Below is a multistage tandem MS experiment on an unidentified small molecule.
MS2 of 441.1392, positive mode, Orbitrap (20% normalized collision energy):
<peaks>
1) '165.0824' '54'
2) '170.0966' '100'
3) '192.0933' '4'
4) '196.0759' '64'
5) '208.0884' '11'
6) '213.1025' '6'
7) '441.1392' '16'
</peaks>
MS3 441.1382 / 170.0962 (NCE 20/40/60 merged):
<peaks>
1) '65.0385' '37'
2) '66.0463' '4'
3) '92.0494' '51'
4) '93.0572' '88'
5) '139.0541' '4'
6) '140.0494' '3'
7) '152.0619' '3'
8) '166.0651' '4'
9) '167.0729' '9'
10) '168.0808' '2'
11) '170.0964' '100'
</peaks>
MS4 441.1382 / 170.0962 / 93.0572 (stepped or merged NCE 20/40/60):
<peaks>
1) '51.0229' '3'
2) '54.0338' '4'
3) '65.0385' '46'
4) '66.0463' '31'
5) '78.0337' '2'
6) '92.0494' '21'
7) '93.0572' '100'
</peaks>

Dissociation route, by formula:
C22H22FN4O3S+, minus C10H10FN3O3S gives C12H12N+, minus C6H5 gives C6H7N+
Adduct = [M+H]+
Formula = C22H21FN4O3S
Smiles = CN1c2ccc(F)cc2N(CCNC(=O)N(c2ccccc2)c2ccccc2)S1(=O)=O
